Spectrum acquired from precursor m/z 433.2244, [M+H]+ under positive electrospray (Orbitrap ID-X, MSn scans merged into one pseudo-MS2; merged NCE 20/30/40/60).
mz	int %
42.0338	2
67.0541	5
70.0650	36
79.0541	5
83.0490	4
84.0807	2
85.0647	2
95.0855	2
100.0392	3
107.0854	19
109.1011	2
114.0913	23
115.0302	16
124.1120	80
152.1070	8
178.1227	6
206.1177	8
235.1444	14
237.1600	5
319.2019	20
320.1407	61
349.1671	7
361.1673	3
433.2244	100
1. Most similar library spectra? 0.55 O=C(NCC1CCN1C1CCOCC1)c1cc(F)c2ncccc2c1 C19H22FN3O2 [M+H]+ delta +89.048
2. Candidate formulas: C22H29FN4O4 (-0.4 ppm), C23H33N2O4P (-1.6 ppm), C16H30FN8O3P (+2.0 ppm), C17H29F5N4O3 (+2.6 ppm), C17H39Cl2N4O2P (-3.8 ppm); 62 CHNOPSFCl formulas within 5 ppm
3. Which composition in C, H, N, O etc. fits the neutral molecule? C22H29FN4O4
4. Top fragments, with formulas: 320.1407 C16H19FN3O3+, 319.2019 C18H27N2O3+, 124.1120 C8H14N+, 114.0913 C6H12NO+, 70.0650 C4H8N+
5. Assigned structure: C1C2CCCC2(COc2ncc(F)cn2)CN1C(=O)C1CC(=O)N(C2CCOCC2)C1
